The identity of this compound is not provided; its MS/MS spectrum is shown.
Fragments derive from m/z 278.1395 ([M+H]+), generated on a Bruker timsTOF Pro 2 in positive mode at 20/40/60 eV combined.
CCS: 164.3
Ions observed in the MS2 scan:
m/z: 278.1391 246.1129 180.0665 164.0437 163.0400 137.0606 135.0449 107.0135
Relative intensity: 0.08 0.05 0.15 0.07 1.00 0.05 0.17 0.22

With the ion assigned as [M+H]+, the free molecule has mass 278.1395 - 1.0073 = 277.1322.
10 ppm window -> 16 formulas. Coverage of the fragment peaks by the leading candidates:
C15H19NO4 +2.9 ppm, 93%
C13H21F2NOS +3.7 ppm, 70%
C10H20ClN5O2 +6.0 ppm, 70%
C8H16FN7O3 +8.5 ppm, 73%
Scoring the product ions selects C15H19NO4 (mass error +2.9 ppm, RDBE 7).
Explaining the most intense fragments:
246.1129 C14H16NO3+, loss of methanol (CH4O)
180.0665 C9H10NO3+, loss of C6H10O
163.0400 C9H7O3+, loss of C6H13NO
135.0449 C8H7O2+, loss of C7H13NO2
107.0135 C6H3O2+, loss of C9H17NO2
Annotation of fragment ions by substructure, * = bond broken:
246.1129 *CC(NC(=O)c1ccc2c(c1)OCCO2)C1CC1
180.0665 *NC(=O)c1ccc2c(c1)OCCO2
163.0400 *C(=O)c1ccc2c(c1)OCCO2
135.0449 *c1ccc2c(c1)OCCO2
Conclusion: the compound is COCC(NC(=O)c1ccc2c(c1)OCCO2)C1CC1, formula C15H19NO4.
Be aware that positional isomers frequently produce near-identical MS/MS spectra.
